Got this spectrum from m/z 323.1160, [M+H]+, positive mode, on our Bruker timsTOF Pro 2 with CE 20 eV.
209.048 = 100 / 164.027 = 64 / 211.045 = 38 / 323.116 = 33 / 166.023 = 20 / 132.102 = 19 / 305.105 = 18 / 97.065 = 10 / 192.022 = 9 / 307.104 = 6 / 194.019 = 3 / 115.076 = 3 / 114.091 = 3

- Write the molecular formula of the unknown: C16H19ClN2O3
- Report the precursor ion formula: C16H20ClN2O3+
- What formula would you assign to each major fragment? 305.105 C16H18ClN2O2+; 209.048 C10H10ClN2O+; 164.027 C9H7ClN+; 132.102 C6H14NO2+; 97.065 C6H9O+
- Structural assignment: O=C(Cc1c[nH]c2ccc(Cl)cc12)NC1(CO)CCOCC1
- What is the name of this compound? 2-(5-chloro-1H-indol-3-yl)-N-[4-(hydroxymethyl)oxan-4-yl]acetamide
